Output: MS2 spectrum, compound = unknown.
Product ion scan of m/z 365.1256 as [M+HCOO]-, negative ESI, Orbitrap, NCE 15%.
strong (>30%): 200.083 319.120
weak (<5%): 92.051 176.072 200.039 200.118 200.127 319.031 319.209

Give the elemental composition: C18H16N4O2. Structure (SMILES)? Cn1nc(-c2cccc(NC(=O)Nc3ccccc3)c2)ccc1=O.
